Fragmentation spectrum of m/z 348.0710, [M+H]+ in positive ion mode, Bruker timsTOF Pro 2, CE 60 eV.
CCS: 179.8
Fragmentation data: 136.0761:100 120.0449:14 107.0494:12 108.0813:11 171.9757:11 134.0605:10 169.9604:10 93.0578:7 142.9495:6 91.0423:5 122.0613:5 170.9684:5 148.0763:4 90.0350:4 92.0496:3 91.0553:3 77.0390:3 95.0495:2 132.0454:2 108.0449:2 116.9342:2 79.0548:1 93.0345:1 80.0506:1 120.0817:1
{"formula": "C16H18BrN3O", "groups": "phenol; tertiary amine; aniline nitrogen; benzene ring; pyridine; piperazine; aryl bromide", "smiles": "Oc1ccccc1N1CCN(Cc2cncc(Br)c2)CC1"}
